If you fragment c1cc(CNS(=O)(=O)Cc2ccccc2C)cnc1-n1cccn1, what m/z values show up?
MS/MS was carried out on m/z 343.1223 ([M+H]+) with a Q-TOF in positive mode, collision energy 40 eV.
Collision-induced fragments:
strong: 105.070 145.064 173.083 221.050. medium: 160.087 175.098.
CCS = 174.8
